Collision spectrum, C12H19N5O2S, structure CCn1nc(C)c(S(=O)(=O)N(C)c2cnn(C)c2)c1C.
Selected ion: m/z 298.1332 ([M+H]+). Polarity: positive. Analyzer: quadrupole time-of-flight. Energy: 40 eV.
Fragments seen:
96.069:15[C5H8N2+] 97.076:75[C5H9N2+] 109.077:54[C6H9N2+] 110.072:19[C5H8N3+] 124.100:100[C7H12N2+] 125.108:100[C7H13N2+] 172.066:15 189.069:81[C7H13N2O2S+]
